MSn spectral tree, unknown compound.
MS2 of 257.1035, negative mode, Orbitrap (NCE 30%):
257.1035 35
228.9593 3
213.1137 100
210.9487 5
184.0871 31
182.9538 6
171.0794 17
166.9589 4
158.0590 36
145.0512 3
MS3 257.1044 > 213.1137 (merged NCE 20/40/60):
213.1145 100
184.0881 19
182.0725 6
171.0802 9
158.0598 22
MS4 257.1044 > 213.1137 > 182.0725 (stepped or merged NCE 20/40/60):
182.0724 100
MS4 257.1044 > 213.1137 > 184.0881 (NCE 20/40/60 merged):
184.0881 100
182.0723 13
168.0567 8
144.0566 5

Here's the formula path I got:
C13H13N4O2- -(CO2)-> C12H13N4- -(CH5N)-> C11H8N3-
C13H13N4O2- -(CO2)-> C12H13N4- -(CH3N)-> C11H10N3-
Q: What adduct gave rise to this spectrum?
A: [M-H]-
Q: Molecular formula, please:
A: C13H14N4O2
Q: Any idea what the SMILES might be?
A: O=C(O)C1CCN(c2ccc3nccnc3n2)CC1
